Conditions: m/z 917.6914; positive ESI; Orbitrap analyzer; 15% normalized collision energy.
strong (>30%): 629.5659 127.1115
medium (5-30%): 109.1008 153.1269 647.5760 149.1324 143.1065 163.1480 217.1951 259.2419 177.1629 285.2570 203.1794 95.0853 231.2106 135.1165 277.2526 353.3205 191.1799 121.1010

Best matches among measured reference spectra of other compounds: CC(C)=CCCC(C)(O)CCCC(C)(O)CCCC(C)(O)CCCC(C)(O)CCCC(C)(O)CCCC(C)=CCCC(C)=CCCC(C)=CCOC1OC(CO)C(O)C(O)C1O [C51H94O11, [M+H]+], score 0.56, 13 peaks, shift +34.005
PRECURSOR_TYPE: [M+H]+
Monoisotopic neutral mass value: 916.6851
Which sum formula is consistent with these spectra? C51H96O13
Which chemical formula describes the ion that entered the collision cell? C51H97O13+
Rings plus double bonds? 4
Structure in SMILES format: CC(C)=CCCC(C)(O)CCCC(C)(O)CCCC(C)(O)CCCC(C)(O)CCCC(C)(O)CCCC(C)(O)C(O)CCC(C)=CCCC(C)=CCOC1OC(CO)C(O)C(O)C1O
